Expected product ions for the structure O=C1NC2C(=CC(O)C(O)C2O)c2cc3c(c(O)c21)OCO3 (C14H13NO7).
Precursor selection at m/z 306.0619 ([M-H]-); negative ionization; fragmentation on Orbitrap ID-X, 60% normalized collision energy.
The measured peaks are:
mass         Intensity    assignment
--------------------------------------
241.0372     0.689
217.0372     0.543
200.0348     0.388        C11H6NO3-
190.0506     0.538        C10H8NO3-
189.0425     0.644        C10H7NO3-
188.0347     1.000        C10H6NO3-
160.0401     0.354        C9H6NO2-
41.9982      0.369        CNO-
